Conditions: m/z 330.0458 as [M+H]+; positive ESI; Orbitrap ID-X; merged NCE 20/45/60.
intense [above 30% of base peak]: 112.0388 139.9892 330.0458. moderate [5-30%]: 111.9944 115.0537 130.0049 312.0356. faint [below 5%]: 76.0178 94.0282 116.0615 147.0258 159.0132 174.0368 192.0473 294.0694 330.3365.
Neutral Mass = 329.0390
Formula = C16H12ClN3OS
Fragments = 312.0356 C16H11ClN3S+, 139.9892 C6H3ClNO+, 111.9944 C5H3ClN+
Smiles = Cc1sc(NC(=O)c2cccnc2Cl)nc1-c1ccccc1
